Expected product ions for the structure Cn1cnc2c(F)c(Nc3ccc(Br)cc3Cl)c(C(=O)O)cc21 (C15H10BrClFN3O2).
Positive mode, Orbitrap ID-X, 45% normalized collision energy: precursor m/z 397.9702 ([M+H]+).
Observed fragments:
mz            I(rel) (%)
149.0508      100
150.0586      11
203.9211      53
301.0413      56
338.9565      16
344.9903      21
353.9799      46
397.9701      26
